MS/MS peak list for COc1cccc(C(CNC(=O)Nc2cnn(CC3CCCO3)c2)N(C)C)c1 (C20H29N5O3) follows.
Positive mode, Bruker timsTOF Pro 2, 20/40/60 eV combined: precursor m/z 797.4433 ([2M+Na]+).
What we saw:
410.217 999 C20H29N5NaO3+
216.078 126
217.128 55
343.175 38
370.127 25
